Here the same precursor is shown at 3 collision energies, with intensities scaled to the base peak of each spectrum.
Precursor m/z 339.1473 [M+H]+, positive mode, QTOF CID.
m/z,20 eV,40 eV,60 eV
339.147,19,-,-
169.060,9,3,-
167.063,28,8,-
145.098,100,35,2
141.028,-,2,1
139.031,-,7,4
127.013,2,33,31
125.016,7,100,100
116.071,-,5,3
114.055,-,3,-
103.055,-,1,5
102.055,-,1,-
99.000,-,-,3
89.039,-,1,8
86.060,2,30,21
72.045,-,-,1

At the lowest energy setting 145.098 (C6H13N2O2+) is the base peak; at the highest, 125.016 (C7H6Cl+) is.
{"formula": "C17H23ClN2O3", "smiles": "CNC(=O)C1CN(C(=O)C(c2cccc(Cl)c2)C(C)C)CCO1"}
